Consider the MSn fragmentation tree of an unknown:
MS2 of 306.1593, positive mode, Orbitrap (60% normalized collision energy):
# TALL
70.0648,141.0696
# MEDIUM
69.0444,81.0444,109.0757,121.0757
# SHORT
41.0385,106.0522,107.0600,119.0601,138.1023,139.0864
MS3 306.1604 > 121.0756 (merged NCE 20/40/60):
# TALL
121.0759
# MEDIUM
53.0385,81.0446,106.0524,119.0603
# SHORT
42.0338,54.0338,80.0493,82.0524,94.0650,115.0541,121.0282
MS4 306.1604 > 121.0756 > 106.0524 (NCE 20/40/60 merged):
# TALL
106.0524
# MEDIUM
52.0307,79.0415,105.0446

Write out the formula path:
C19H20N3O+ -(C12H11NO)-> C7H9N2+ -(CH3)-> C6H6N2+
Anyone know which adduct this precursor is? [M+H]+. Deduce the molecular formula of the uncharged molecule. C19H19N3O. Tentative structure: O=C(Cc1cccc2ccccc12)N1CC(Cn2ccnc2)C1.
